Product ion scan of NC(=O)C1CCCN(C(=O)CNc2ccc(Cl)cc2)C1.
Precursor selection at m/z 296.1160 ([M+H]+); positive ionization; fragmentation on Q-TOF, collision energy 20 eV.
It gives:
<5%: 279.090 [C14H16ClN2O2+] | 5-30%: 112.076 [C6H10NO+] / 152.071 [C8H10NO2+] / 194.093 | >30%: 129.103 [C6H13N2O+] / 140.026 [C7H7ClN+] / 296.117 [C14H19ClN3O2+]
